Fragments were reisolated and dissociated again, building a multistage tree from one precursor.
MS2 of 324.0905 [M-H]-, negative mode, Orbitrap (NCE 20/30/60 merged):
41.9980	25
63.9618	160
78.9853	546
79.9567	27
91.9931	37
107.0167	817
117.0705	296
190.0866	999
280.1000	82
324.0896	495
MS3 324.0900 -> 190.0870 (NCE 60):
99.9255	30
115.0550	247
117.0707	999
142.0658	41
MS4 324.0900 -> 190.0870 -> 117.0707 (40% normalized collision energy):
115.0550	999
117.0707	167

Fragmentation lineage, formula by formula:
C15H18NO5S- -(C4H6O3S)-> C11H12NO2- -(C2H3NO2)-> C9H9-
From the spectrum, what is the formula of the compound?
C15H19NO5S
Inferred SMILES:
CC(C(=O)N1CC(C(=O)O)C(c2ccccc2)C1)S(C)(=O)=O
